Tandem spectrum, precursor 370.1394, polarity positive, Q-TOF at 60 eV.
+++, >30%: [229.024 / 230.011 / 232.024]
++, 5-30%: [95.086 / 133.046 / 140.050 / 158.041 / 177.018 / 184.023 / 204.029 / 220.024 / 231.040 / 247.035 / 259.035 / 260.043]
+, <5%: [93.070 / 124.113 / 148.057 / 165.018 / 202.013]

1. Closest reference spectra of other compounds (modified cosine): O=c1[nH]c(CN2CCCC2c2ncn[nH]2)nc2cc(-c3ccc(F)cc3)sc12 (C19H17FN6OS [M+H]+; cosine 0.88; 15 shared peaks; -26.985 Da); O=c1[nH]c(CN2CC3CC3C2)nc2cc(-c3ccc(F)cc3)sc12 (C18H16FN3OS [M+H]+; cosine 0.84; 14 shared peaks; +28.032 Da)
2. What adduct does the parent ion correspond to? [M+H]+
3. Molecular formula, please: C20H20FN3OS
4. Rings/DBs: 12
5. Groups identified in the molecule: tertiary amine; benzene ring; thiophene; pyrimidine; aryl fluoride
6. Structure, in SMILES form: O=c1[nH]c(CN2CC3CCCCC32)nc2cc(-c3ccc(F)cc3)sc12
